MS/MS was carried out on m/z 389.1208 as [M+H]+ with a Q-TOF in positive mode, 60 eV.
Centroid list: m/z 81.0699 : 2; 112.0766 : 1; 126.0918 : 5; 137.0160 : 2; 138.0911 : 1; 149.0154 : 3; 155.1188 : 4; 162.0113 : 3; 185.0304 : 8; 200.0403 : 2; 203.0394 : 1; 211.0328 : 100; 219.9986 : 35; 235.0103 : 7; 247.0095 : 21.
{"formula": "C19H21ClN4OS", "name": "2-(1-{[6-(4-chlorophenyl)imidazo[2,1-b][1,3]thiazol-5-yl]methyl}piperidin-3-yl)acetamide", "smiles": "n12ccsc1nc(-c1ccc(Cl)cc1)c2CN1CCCC(CC(N)=O)C1"}
